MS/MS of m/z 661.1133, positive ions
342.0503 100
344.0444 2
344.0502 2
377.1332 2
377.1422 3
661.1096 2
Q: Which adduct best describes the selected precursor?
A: [2M+Na]+
Q: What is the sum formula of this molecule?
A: C16H14ClNO4
Q: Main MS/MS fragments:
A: 342.0503 C16H14ClNNaO4+
Q: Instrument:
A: Bruker timsTOF Pro 2
Q: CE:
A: 20 eV
Q: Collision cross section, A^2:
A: 236.0
